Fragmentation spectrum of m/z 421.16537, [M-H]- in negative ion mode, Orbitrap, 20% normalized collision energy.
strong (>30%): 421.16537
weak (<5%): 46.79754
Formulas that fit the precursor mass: C11H20F6N10O (+0.2 ppm), C25H26O6 (-0.7 ppm), C11H29ClFN8O4P (+1.1 ppm), C15H32F2N2O5S2 (+1.4 ppm), C19H32Cl2N2O4 (-3.0 ppm); 82 CHNOPSFCl formulas within 5 ppm
Assigned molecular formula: C25H26O6
